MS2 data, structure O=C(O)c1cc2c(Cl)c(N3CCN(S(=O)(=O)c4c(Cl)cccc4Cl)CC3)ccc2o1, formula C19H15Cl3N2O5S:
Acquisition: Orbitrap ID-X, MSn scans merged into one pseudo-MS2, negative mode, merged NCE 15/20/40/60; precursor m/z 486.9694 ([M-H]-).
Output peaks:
125.9877(16) / 141.9826(7) / 144.9614(20) = C6H3Cl2- / 174.9621(14) = C6H4ClO2S- / 178.0062(24) = C9H5ClNO- / 192.0218(7) = C10H7ClNO- / 442.9777(100) = C18H14Cl3N2O3S-
